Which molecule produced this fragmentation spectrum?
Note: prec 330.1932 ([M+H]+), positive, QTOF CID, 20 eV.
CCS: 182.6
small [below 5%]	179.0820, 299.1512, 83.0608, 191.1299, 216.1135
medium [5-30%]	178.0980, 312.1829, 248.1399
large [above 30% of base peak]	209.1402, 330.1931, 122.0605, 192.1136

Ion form [M+H]+; neutral M computed as 330.1932 - 1.0073 = 329.1859.
My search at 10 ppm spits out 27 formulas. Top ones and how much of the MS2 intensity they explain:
C14H24FN5O3 -1.2 ppm, 97%
C17H23N5O2 +2.3 ppm, 100%
C12H24ClN9 +4.9 ppm, 95%
C14H27N5O2S -8.0 ppm, 92%
Looks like C17H23N5O2 is the answer: fragments fit, +2.3 ppm, RDBE 9.
Fragment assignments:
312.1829 C17H22N5O+, loss of water (H2O)
248.1399 C13H18N3O2+, loss of C4H6N2
209.1402 C10H17N4O+, loss of C7H7NO
192.1136 C10H14N3O+, loss of C7H10N2O
179.0820 C9H11N2O2+, loss of C8H13N3
178.0980 C9H12N3O+, loss of C8H12N2O
122.0605 C7H8NO+, loss of C10H16N4O
Suggested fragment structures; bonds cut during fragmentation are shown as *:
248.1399 *C1C(NC(=O)c2cc[nH]c2CC)CCC(=O)N1C
209.1402 *NC1CCC(=O)N(C)C1c1nccn1C
192.1136 *C1CCC(=O)N(C)C1c1nccn1C
122.0605 *C(=O)c1cc[nH]c1CC
Everything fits CCc1[nH]ccc1C(=O)NC1CCC(=O)N(C)C1c1nccn1C, a C17H23N5O2 molecule.
Spatial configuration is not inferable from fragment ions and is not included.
